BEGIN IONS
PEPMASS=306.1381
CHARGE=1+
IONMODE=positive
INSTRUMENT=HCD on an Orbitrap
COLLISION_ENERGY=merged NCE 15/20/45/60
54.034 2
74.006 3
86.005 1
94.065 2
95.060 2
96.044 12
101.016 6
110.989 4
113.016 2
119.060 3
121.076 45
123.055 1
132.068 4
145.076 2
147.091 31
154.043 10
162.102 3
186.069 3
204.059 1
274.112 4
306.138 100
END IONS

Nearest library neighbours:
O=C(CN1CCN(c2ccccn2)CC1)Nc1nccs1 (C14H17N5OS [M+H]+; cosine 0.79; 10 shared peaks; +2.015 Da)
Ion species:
[M+H]+
Anyone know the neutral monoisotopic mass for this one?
305.1310
MolecularFormula:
C14H19N5OS
Give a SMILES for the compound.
COCCc1nsc(N2CCN(c3ccccn3)CC2)n1
